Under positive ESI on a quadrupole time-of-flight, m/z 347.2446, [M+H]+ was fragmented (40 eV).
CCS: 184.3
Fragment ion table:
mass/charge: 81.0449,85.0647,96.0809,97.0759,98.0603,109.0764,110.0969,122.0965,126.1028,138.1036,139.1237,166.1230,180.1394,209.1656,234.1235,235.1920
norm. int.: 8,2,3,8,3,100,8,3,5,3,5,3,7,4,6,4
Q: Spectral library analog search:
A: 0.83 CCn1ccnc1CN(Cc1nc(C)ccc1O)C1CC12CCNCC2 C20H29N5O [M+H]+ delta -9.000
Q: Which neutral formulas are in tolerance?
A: C19H30N4O2 (+1.3 ppm), C16H31FN4O3 (-2.0 ppm), C9H28F2N10O2 (+2.4 ppm), C17H35N2O3P (-3.5 ppm), C15H26N10 (+9.0 ppm); 17 CHNOPSFCl formulas within 10 ppm
Q: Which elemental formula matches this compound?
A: C19H30N4O2
Q: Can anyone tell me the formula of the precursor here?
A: C19H31N4O2+
Q: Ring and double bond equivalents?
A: 7
Q: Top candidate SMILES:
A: C(C)n1ccnc1CN(C(=O)C1CCCOC1)C1CC12CCNCC2
Q: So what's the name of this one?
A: N-{6-azaspiro[2.5]octan-1-yl}-N-[(1-ethyl-1H-imidazol-2-yl)methyl]oxane-3-carboxamide
